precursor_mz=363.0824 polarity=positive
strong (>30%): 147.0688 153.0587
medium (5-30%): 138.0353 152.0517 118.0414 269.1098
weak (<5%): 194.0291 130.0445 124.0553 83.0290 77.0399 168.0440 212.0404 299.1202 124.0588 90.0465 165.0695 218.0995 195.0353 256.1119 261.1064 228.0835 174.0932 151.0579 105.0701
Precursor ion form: [M+H]+. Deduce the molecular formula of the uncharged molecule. C17H15FN2O4S. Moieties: lactam; aniline nitrogen; sulfonamide; benzene ring; aryl fluoride. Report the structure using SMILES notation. O=C1NCCc2ccc(S(=O)(=O)N3CCOc4cccc(F)c43)cc21. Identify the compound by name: 7-[(5-fluoro-3,4-dihydro-2H-1,4-benzoxazin-4-yl)sulfonyl]-1,2,3,4-tetrahydroisoquinolin-1-one. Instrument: Bruker timsTOF Pro 2. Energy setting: 40 eV. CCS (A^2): 195.0.
